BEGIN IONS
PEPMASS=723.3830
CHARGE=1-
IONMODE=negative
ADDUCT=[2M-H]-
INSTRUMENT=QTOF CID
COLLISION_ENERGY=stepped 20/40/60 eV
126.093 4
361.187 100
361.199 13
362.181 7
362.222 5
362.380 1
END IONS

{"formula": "C18H26N4O4", "fragments": "126.093 C7H12NO-", "smiles": "CC1CN(C(=O)Nc2ccnc(C(=O)N(C)C)c2)CC2(CCOCC2)O1"}
